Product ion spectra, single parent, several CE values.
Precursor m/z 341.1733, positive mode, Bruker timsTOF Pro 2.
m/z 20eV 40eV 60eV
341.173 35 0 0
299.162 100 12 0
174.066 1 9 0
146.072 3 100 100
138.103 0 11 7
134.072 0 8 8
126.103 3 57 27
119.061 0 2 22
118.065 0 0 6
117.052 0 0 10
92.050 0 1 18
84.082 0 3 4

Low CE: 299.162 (C15H19N6O+) most intense. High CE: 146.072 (C8H8N3+) most intense.
Question: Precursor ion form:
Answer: [M+H]+
Question: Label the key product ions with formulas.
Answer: 299.162 C15H19N6O+; 146.072 C8H8N3+; 138.103 C7H12N3+; 126.103 C6H12N3+; 119.061 C7H7N2+; 92.050 C6H6N+
Question: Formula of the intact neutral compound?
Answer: C17H20N6O2
Question: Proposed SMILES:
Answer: CC(=O)N1CCCC(c2noc(Cn3ncc4cc(C)cnc43)n2)C1
